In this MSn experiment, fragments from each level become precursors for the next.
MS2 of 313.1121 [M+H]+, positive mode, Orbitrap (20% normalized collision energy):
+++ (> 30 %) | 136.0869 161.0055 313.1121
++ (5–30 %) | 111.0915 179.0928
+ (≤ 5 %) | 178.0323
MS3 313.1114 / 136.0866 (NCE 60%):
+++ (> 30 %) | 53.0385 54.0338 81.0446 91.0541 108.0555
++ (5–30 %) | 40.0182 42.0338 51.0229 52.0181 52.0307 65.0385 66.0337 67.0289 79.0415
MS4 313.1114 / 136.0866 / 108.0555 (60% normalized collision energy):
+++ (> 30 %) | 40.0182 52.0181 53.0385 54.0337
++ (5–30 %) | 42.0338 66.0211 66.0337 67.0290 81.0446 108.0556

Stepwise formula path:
C16H17N4OS+, minus C9H7NOS gives C7H10N3+, minus C2H4 gives C5H6N3+
- State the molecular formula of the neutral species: C16H16N4OS
- Which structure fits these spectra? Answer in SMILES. CCn1ncc(C=NNC(=O)c2csc3ccccc23)c1C
- Common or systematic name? N'-[(E)-(1-ethyl-5-methyl-1H-pyrazol-4-yl)methylidene]-1-benzothiophene-3-carbohydrazide
